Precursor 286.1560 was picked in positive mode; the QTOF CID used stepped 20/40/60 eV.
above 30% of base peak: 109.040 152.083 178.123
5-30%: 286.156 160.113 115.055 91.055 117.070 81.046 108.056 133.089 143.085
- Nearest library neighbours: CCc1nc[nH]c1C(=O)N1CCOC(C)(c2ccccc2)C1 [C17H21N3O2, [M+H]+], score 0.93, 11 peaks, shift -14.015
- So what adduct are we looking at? [M+H]+
- What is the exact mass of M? 285.1477
- Formula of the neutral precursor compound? C16H19N3O2
- Determine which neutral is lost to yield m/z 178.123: C5H4N2O
- Contained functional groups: amide; benzene ring; morpholine; imidazole
- Structure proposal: Cc1[nH]cnc1C(=O)N1CCOC(C)(c2ccccc2)C1
- What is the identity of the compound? 2-methyl-4-(5-methyl-1H-imidazole-4-carbonyl)-2-phenylmorpholine
